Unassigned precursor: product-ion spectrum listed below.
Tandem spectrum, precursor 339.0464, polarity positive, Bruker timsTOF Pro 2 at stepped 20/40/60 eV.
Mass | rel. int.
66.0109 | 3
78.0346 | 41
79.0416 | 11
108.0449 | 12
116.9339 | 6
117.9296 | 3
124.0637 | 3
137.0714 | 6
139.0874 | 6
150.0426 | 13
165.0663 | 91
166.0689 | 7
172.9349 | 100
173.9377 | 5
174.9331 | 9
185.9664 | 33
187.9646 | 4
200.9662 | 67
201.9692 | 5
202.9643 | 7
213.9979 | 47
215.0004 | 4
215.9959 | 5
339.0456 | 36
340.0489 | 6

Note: [M+H]+ assumed; M = 339.0464 - 1.0073 = 338.0391 Da.
Elemental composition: C13H15BrN4O2, +3.8 ppm, RDBE 8.
Formulas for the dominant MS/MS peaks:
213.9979 C7H9BrN3+, loss of C6H7NO2
200.9662 C6H6BrN2O+, loss of C7H10N2O
185.9664 C5H5BrN3+, loss of C8H11NO2
172.9349 C4H2BrN2O+, loss of C9H14N2O
165.0663 C8H9N2O2+, loss of C5H7BrN2
150.0426 C7H6N2O2+, loss of C6H10BrN2
78.0346 C5H4N+, loss of C8H12BrN3O2
Substructure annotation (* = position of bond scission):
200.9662 *C(=O)c1c(Br)cnn1CC
172.9349 *C(=O)c1c(Br)cnn1*
165.0663 *C(=O)N(C)c1ncccc1OC
78.0346 *c1cccnc1*
The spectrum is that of 4-bromo-1-ethyl-N-(3-methoxypyridin-2-yl)-N-methyl-1H-pyrazole-5-carboxamide, C13H15BrN4O2, SMILES CCn1ncc(Br)c1C(=O)N(C)c1ncccc1OC.
